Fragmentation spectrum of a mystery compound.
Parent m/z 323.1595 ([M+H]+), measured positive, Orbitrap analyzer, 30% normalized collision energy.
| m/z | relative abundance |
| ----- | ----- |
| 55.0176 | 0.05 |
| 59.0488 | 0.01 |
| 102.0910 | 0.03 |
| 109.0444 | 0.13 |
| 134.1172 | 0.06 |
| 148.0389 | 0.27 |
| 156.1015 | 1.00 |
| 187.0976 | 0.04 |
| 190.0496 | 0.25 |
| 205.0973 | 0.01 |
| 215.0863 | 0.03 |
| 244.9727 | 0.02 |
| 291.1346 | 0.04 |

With [M+H]+ as the ion type, we get M = 323.1595 - 1.0073 = 322.1522.
With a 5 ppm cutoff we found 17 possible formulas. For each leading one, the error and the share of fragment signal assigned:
C14H24F2N2O2S -1.3 ppm, 79%
C16H22N2O5 -2.0 ppm, 87%
C9H19FN8O4 +2.8 ppm, 81%
C9H22N8O3S -4.1 ppm, 75%
Fragment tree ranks C16H22N2O5 first (-2.0 ppm, RDBE 7).
Given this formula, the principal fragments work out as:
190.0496 C10H8NO3+, loss of C6H15NO2
156.1015 C8H14NO2+, loss of C8H9NO3
148.0389 C8H6NO2+, loss of C8H17NO3
134.1172 C6H16NO2+, loss of C10H7NO3
55.0176 C3H3O+, loss of C13H20N2O4
Rough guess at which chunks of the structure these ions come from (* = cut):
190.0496 *C(=O)CCn1c(=O)oc2ccccc21
148.0389 *Cn1c(=O)oc2ccccc21
134.1172 *N(CCOC)CCOC
55.0176 *CCC(*)=O
Everything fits COCCN(CCOC)C(=O)CCn1c(=O)oc2ccccc21, a C16H22N2O5 molecule.
